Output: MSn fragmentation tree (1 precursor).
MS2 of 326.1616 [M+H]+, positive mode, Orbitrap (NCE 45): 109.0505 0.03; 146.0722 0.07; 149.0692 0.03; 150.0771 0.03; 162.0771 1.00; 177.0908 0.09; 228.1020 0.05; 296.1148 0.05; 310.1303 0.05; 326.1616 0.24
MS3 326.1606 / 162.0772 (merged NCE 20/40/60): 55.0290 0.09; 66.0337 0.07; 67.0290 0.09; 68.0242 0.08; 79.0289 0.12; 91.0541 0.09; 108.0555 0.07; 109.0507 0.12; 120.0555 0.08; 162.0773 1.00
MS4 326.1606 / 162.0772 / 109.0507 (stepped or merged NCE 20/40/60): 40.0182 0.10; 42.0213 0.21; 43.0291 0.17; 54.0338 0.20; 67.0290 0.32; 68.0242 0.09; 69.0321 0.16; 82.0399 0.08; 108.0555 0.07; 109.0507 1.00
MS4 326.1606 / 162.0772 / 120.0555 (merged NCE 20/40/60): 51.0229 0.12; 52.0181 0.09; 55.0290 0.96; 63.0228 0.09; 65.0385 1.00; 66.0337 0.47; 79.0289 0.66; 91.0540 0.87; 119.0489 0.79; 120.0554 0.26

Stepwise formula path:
C17H20N5O2+, minus C10H12O2 gives C7H8N5+, minus C3H3N gives C4H5N4+
C17H20N5O2+, minus C10H12O2 gives C7H8N5+, minus CH2N2 gives C6H6N3+
{"formula": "C17H19N5O2", "smiles": "COc1cc2c(cc1OC)CN(c1cc(C)nc3ncnn13)CC2"}
